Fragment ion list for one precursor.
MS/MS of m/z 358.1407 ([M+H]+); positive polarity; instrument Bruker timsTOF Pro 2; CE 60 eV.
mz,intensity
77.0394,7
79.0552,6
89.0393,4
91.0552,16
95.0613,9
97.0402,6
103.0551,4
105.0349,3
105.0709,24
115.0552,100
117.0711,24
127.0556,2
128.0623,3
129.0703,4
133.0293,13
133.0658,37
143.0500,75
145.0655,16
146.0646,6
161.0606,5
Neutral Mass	357.1325
Formula	C18H19N3O5
Smiles	C1C(OCc2nc(C)no2)CN1C(=O)C1(C)Cc2ccccc2C(=O)O1
